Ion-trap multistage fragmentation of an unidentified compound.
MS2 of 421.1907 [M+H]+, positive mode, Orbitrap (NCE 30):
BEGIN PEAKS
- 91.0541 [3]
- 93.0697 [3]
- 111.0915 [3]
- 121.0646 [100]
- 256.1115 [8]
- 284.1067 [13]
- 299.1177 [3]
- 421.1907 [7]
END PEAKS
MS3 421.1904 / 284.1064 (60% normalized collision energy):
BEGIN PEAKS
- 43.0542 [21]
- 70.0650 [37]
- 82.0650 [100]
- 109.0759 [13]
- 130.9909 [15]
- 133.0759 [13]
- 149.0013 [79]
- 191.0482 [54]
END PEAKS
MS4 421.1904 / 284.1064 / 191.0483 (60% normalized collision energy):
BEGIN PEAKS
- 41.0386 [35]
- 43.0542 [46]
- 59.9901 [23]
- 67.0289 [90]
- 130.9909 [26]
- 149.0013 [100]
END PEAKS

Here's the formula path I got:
C20H29N4O4S+, minus C8H11NO gives C12H18N3O3S+, minus C6H7N gives C6H11N2O3S+
Formula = C20H28N4O4S
Smiles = COc1ccccc1CNC(=O)C1CCN(S(=O)(=O)c2cn(C(C)C)cn2)CC1
Name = N-[(2-METHOXYPHENYL)METHYL]-1-{[1-(PROPAN-2-YL)-1H-IMIDAZOL-4-YL]SULFONYL}PIPERIDINE-4-CARBOXAMIDE
